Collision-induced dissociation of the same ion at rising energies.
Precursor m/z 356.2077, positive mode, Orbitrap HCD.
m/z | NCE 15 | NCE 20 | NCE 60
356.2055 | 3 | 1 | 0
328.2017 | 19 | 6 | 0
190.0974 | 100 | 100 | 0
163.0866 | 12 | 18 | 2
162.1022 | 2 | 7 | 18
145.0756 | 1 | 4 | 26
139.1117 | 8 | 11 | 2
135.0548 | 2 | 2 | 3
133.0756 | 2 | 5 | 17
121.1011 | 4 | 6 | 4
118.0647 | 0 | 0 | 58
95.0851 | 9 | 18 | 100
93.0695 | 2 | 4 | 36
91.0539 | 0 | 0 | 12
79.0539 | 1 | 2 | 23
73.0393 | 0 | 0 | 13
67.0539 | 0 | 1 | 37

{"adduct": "[M+H]+", "fragments": "139.1117 C9H15O+, 118.0647 C8H8N+, 95.0851 C7H11+, 93.0695 C7H9+, 91.0539 C7H7+, 79.0539 C6H7+, 67.0539 C5H7+", "formula": "C19H25N5O2", "smiles": "C1CC2(CCCC2NC(=O)Cn2nnc(-c3ccc(C)cc3)n2)CCO1"}
